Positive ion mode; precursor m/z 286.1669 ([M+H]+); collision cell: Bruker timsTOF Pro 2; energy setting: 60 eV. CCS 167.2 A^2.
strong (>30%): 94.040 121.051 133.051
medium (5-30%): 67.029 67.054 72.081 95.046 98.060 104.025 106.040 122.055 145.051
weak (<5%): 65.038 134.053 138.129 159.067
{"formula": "C15H19N5O", "groups": "amide, aniline nitrogen, nitrile, pyrrolidine, pyrimidine", "smiles": "N#Cc1ccnc(NC2CCC(C(=O)N3CCCC3)C2)n1"}
